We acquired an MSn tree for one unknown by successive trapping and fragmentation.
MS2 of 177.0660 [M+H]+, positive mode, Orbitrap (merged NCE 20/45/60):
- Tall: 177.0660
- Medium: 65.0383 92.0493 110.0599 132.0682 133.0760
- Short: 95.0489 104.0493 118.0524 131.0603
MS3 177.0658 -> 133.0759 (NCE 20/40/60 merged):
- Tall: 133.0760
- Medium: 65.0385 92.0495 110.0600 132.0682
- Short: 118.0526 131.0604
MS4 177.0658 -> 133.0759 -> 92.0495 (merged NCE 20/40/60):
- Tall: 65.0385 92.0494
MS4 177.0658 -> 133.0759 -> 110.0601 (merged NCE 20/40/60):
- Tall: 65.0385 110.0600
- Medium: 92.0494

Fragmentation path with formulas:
C9H9N2O2+ -(CO2)-> C8H9N2+ -(C2H3N)-> C6H6N+
1. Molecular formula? C9H8N2O2
2. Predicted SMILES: Cc1ccc2ncc(C(=O)O)n2c1
